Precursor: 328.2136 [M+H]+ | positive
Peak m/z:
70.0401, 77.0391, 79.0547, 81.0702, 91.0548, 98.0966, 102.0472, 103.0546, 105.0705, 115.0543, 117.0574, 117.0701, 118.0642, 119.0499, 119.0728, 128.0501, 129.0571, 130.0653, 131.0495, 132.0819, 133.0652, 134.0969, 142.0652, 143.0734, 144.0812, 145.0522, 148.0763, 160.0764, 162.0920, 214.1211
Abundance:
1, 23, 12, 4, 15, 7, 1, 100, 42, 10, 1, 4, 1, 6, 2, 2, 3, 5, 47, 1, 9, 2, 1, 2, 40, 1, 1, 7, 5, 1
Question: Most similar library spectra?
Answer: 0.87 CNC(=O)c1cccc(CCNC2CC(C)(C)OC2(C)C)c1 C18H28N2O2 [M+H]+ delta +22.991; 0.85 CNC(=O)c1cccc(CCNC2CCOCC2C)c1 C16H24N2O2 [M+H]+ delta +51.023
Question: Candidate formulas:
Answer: C18H25N5O (+1.3 ppm), C15H26FN5O2 (-2.2 ppm), C12H27F2N5O3 (-5.7 ppm), C15H31F2NO2S (+6.0 ppm), C11H30N5O4P (+8.5 ppm); 18 CHNOPSFCl formulas within 10 ppm
Question: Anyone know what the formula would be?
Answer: C18H25N5O
Question: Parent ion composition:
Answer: C18H26N5O+
Question: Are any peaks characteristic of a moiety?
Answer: 91.0548 = benzyl/tropylium, 77.0391 = phenyl
Question: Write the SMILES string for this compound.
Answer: C1CC(Cn2cncn2)CN(C(=O)c2ccccc2CCNC)C1
Question: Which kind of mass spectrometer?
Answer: Bruker timsTOF Pro 2
Question: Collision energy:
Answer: 60 eV
Question: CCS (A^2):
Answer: 172.6
